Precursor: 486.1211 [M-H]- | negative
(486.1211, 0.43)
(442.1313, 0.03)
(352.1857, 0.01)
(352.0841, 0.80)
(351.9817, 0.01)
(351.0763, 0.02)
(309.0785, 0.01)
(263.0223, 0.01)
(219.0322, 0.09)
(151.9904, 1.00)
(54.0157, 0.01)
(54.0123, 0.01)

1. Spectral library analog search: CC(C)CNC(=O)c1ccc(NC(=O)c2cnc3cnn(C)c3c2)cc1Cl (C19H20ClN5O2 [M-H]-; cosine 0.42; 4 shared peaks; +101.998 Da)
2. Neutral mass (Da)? 487.1299
3. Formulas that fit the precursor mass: C21H22F4N3O4P (-0.1 ppm), C16H26FN3O11S (+2.4 ppm), C22H27F2NO5S2 (-3.1 ppm), C27H22ClN3O4 (-3.1 ppm), C15H28ClF2NO12 (+3.2 ppm); 192 CHNOPSFCl formulas within 5 ppm
4. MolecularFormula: C27H22ClN3O4
5. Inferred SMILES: Cn1nc(C(=O)N(Cc2ccccc2)Cc2ccc(C(=O)O)cc2)c2c1-c1cc(Cl)ccc1OC2
6. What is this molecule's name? Nidufexor
7. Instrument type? Orbitrap ID-X
8. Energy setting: NCE 20/30/60 merged
